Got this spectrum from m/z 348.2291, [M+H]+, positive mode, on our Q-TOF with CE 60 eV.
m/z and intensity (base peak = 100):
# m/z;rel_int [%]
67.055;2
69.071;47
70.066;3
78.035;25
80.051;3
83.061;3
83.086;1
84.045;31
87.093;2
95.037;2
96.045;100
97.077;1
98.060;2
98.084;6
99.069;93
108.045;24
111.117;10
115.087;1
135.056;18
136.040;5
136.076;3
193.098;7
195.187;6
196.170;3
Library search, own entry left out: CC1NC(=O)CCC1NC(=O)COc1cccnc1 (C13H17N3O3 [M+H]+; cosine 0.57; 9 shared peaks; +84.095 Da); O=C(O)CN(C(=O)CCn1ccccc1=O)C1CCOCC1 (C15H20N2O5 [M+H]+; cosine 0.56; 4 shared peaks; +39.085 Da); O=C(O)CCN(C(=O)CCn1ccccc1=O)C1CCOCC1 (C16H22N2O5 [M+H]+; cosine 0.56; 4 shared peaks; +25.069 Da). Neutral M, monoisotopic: 347.2209. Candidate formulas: C19H29N3O3 (+2.7 ppm), C14H30ClN7O (+5.1 ppm), C19H29F4N (-5.2 ppm), C13H30N7O2P (+5.7 ppm), C12H26FN9O2 (+7.1 ppm); 20 CHNOPSFCl formulas within 10 ppm. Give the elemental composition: C19H29N3O3. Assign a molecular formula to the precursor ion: C19H30N3O3+. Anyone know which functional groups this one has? amide; pyridine. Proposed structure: CC(CNC(=O)C1CCC(C)(C)CC1)NC(=O)COc1cccnc1. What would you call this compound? N-[(2R)-1-[(4,4-dimethylcyclohexyl)formamido]propan-2-yl]-2-(pyridin-3-yloxy)acetamide.
